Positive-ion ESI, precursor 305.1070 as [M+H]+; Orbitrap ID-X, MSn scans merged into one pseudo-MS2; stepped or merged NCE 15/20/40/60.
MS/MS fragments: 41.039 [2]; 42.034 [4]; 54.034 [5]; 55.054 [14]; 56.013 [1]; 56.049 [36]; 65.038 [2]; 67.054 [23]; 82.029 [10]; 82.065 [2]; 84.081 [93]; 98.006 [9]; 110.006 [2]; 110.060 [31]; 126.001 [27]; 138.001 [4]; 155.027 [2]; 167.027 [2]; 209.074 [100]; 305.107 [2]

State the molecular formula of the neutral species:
C14H16N4O2S
Write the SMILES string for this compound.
O=C(Nc1cccs1)N1CCCC(Oc2cccnn2)C1
